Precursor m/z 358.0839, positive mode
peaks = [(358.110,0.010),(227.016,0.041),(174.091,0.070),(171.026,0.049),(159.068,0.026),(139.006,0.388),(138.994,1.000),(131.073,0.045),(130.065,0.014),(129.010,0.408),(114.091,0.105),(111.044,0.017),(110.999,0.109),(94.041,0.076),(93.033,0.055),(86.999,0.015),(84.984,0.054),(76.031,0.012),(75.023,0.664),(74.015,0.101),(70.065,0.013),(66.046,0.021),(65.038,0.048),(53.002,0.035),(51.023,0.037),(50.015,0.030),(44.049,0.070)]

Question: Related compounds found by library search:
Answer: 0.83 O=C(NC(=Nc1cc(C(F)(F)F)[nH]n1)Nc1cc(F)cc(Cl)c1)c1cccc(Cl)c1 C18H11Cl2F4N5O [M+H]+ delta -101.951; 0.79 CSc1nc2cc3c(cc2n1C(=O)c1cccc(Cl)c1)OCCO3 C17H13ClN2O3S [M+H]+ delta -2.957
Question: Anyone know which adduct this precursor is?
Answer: [M+H]+
Question: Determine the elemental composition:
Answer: C19H16ClNO4
Question: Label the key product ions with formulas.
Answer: 174.091 C11H12NO+; 138.994 C7H4ClO+; 110.999 C6H4Cl+; 75.023 C6H3+; 74.015 C6H2+
Question: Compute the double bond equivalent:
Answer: 12
Question: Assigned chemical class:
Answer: Organoheterocyclic compounds > Indoles and derivatives > Benzoylindoles
Question: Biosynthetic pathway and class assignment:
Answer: Alkaloids > Tryptophan alkaloids
Question: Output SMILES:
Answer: COc1ccc2c(c1)c(CC(=O)O)c(C)n2C(=O)c1ccc(Cl)cc1
Question: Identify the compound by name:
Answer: indomethacin
Question: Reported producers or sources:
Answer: Penicillium purpurogenum, Penicillium chrysogenum
Question: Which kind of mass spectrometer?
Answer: Orbitrap ID-X, MSn scans merged into one pseudo-MS2
Question: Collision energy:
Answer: stepped or merged NCE 20/30/40/60
